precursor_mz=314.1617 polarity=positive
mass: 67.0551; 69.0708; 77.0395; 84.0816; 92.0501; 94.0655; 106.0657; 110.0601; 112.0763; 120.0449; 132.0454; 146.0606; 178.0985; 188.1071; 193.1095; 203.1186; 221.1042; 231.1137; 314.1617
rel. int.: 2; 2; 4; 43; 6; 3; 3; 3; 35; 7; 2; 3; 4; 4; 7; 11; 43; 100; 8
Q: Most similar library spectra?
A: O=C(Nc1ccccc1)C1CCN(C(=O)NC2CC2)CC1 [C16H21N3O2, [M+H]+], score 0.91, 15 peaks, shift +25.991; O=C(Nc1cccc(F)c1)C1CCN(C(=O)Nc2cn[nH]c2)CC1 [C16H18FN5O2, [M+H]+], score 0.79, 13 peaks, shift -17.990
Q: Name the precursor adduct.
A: [M+H]+
Q: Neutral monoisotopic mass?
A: 313.1539
Q: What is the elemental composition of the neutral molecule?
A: C16H19N5O2
Q: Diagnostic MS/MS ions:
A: 84.0816 = tetrahydropyridinium (piperidine type), 77.0395 = phenyl
Q: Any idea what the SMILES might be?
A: C1CCN(C(=O)Nc2cn[nH]c2)CC1C(=O)Nc1ccccc1
Q: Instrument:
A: Bruker timsTOF Pro 2
Q: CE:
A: stepped 20/40/60 eV
Q: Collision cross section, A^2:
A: 178.1
